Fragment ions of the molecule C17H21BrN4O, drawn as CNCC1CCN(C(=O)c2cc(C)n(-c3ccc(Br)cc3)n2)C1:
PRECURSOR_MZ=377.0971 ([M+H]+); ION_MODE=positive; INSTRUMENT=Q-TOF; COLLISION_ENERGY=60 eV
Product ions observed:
major:
184.064 [C11H8N2O+], 183.056 [C11H7N2O+], 143.037, 115.043
moderate:
156.068 [C10H8N2+], 129.058, 88.032
minor:
155.061 [C10H7N2+], 114.035
